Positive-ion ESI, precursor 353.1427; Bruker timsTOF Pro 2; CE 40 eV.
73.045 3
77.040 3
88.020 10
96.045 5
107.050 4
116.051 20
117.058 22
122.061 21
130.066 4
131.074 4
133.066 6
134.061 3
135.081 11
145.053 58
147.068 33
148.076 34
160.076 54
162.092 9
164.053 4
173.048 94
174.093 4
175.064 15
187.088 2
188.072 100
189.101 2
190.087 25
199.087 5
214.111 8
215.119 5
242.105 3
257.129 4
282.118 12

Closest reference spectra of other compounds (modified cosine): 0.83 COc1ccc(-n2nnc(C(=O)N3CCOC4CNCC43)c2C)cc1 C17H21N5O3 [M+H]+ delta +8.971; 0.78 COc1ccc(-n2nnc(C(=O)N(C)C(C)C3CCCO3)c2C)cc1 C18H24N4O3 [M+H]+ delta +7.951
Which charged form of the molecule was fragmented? [M+H]+
Exact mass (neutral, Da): 352.1347
Formulas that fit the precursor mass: C16H18F2N4O3 (+2.1 ppm), C14H24O10 (-4.3 ppm), C10H21ClN8O4 (-5.7 ppm), C11H24F3N2O5P (-5.9 ppm), C11H16F4N8O (-8.2 ppm); 77 CHNOPSFCl formulas within 10 ppm
Best-fit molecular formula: C16H18F2N4O3
Precursor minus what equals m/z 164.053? C10H11N3O
Tentative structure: COc1ccc(-n2nnc(C(=O)N3CCC(OC(F)F)C3)c2C)cc1
